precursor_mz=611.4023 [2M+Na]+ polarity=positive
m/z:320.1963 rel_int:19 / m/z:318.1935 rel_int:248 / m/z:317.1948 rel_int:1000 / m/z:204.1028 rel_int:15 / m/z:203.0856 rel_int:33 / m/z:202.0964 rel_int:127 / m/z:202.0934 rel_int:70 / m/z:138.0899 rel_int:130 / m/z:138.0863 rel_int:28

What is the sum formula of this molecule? C15H26N4O2. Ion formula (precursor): C30H52N8NaO4+. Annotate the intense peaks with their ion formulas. 317.1948 C15H26N4NaO2+, 202.0964 C11H12N3O+, 138.0899 C6H13NNaO+. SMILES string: OC(C)(C)C1CN(C(=O)Nc2cc(C)n(C(C)CC)n2)C1. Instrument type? Bruker timsTOF Pro 2. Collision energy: 60 eV. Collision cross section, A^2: 256.1.
